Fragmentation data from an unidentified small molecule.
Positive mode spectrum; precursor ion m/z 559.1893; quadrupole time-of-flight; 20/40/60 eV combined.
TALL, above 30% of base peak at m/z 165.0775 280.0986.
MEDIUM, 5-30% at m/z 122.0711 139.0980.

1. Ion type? [2M+H]+
2. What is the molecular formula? C10H13N7OS
3. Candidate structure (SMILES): Cc1nnc(NC(=O)NCc2nnc3n2CCC3)s1
